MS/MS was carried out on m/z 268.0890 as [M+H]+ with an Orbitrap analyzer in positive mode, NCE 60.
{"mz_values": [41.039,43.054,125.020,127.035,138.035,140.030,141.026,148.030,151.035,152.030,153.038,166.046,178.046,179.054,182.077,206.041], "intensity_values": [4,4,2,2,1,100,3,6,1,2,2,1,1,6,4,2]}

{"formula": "C12H11F2N3O2", "groups": "carboxylic acid, benzene ring, aryl fluoride", "smiles": "CC(C)c1c(C(=O)O)nnn1-c1ccc(F)cc1F"}
